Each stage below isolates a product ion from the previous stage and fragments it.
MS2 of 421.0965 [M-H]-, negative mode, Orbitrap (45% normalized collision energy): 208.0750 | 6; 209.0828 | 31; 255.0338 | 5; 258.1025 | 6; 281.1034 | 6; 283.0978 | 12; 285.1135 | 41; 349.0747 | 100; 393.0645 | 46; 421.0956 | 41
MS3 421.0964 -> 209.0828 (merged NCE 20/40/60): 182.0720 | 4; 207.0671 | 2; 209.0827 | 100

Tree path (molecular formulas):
C21H17N4O4S- -(C9H8O4S)-> C12H9N4-
FORMULA	C21H18N4O4S
SMILES	CCOC(=O)c1cnc2ccc(-c3cncc(NS(=O)(=O)c4ccccc4)c3)cn12
